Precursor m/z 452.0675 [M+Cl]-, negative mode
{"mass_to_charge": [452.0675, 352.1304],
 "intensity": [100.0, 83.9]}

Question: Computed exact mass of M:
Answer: 417.0995
Question: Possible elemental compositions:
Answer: C12H16FN9O5S (+0.4 ppm), C19H19N3O6S (-3.3 ppm), C11H21ClFN7O5S (-3.9 ppm); 108 CHNOPSFCl formulas within 5 ppm
Question: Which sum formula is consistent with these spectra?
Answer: C19H19N3O6S
Question: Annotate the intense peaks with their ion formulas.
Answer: 352.1304 C19H18N3O4-
Question: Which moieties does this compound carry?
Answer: amide; lactam; sulfonamide; benzene ring; piperazine; furan
Question: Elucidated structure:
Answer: O=C(c1cccc(N2C(=O)CCS2(=O)=O)c1)N1CCN(C(=O)c2ccco2)CC1
Question: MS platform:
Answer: Orbitrap ID-X
Question: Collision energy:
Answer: 15% (normalized)
